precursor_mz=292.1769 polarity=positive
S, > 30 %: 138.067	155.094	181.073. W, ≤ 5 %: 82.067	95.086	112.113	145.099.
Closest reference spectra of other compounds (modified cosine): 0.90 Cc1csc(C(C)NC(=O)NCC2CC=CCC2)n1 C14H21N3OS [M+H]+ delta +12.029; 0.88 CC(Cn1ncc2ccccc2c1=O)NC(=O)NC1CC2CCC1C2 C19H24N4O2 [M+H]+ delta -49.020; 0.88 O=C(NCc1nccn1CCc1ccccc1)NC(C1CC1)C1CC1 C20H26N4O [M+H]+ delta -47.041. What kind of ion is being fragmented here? [M+H]+. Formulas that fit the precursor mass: C14H21N5O2 (+0.3 ppm), C9H22ClN9 (+3.3 ppm), C14H26FNO2S (+9.6 ppm); 10 CHNOPSFCl formulas within 10 ppm. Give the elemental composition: C14H21N5O2. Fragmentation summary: 181.073 C7H9N4O2+; 155.094 C6H11N4O+; 138.067 C6H8N3O+. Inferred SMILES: CC1CC=CCC1NC(=O)NCc1n[nH]c(=O)n1C1CC1. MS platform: Bruker timsTOF Pro 2. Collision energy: 20 eV. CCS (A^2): 244.7.
